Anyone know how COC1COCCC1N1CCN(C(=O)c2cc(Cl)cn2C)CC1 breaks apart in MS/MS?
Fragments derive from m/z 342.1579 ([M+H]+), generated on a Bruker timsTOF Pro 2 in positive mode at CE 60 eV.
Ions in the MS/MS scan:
strong (>30%): 114.0110 [C5H5ClN+] 142.0058 [C6H5ClNO+]
medium (5-30%): 78.0346 [C5H4N+] 85.0654 [C5H9O+] 87.0002
weak (<5%): 83.0497 [C5H7O+]
Collision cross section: 186.2
